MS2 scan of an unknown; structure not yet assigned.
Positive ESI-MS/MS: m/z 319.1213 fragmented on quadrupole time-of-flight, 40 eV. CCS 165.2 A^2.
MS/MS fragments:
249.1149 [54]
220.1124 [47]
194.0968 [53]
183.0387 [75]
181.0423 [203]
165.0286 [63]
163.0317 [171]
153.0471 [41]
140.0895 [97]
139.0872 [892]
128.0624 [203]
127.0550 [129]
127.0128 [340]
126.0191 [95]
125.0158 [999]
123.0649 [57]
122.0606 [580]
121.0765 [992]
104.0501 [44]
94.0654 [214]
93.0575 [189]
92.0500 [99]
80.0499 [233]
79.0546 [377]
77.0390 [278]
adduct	[M+H]+
formula	C17H19ClN2O2
smiles	O=C(CCCc1ccc(Cl)cc1)NCc1cccc(CO)n1
